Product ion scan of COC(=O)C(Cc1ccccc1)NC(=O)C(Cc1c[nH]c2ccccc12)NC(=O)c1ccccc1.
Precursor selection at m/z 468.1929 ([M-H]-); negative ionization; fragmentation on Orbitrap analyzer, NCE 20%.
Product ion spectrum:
strong (>30%): 307.1078 [C18H15N2O3-] 468.1914 [C28H26N3O4-]
medium (5-30%): 264.1021 [C17H14NO2-] 306.1238 [C18H16N3O2-] 315.1129 [C20H15N2O2-] 436.1649 [C27H22N3O3-]
weak (<5%): 120.0453 [C7H6NO-] 174.0556 [C10H8NO2-] 177.0668 [C9H9N2O2-] 263.1181 [C17H15N2O-] 275.1178 [C18H15N2O-] 339.1342 [C19H19N2O4-] 392.1761 [C26H22N3O-]
